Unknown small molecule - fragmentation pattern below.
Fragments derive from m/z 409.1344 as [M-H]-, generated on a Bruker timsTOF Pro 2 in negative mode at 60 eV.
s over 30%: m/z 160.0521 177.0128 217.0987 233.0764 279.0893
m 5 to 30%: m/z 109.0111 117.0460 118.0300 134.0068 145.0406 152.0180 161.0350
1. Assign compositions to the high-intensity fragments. 233.0764 C12H13N2OS-; 177.0128 C8H5N2OS-; 145.0406 C8H5N2O-
2. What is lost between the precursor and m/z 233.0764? C9H8N2O2
3. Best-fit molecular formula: C21H22N4O3S
4. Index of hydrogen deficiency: 13
5. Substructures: amide; thioether; benzene ring; pyrimidine
6. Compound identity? 4-(2-{[3-(2-methylpropyl)-4-oxo-3,4-dihydroquinazolin-2-yl]sulfanyl}acetamido)benzamide
7. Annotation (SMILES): CC(C)Cn1c(SCC(=O)Nc2ccc(C(N)=O)cc2)nc2ccccc2c1=O
